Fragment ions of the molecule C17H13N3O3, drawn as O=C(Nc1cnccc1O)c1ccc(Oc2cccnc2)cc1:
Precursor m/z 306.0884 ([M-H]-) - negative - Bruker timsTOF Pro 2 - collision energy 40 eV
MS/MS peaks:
abundant (> 30 %): m/z 135.020
less abundant (5–30 %): m/z 94.030	211.051
low abundance (≤ 5 %): m/z 108.033	306.089	288.077	195.057
CCS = 176.2
